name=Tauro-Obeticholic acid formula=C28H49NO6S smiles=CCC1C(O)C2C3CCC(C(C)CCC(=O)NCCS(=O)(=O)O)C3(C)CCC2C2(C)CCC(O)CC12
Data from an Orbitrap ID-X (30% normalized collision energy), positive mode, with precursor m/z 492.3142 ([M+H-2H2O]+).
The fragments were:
<peak mz="126.0214" i="100"/> <peak mz="177.1635" i="40"/> <peak mz="189.1634" i="66"/> <peak mz="203.1792" i="45"/> <peak mz="208.0636" i="39"/> <peak mz="229.1948" i="55"/> <peak mz="243.2104" i="40"/> <peak mz="492.3134" i="40"/>
